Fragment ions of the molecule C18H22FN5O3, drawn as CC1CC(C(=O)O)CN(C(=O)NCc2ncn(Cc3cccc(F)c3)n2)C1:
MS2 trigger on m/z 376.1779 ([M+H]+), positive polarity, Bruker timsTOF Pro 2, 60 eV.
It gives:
Abundant, > 30 % at m/z 109.0454 / 98.0970.
Less abundant, 5–30 % at m/z 81.0710 / 83.0300.
Low abundance, ≤ 5 % at m/z 79.0553 / 126.0921 / 142.0867 / 70.0663 / 190.0783.
